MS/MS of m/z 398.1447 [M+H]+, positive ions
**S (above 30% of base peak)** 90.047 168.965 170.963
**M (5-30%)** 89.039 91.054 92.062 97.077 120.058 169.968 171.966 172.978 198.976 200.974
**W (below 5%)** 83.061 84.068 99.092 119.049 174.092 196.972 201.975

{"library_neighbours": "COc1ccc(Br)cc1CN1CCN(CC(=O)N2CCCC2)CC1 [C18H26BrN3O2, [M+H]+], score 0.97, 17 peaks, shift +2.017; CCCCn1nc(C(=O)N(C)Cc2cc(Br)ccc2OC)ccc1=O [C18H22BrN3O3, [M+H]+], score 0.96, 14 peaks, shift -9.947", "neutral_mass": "397.1365", "formula": "C18H28BrN3O2", "fragments": "198.976 C8H8BrO+, 168.965 C7H6Br+, 92.062 C7H8+, 90.047 C7H6+, 89.039 C7H5+", "rdbe": "6", "smiles": "CCC(C)NC(=O)CN1CCN(Cc2cc(Br)ccc2OC)CC1", "name": "2-{4-[(5-bromo-2-methoxyphenyl)methyl]piperazin-1-yl}-N-(butan-2-yl)acetamide", "instrument": "Bruker timsTOF Pro 2", "collision_energy": "60 eV", "ccs": "187.3"}
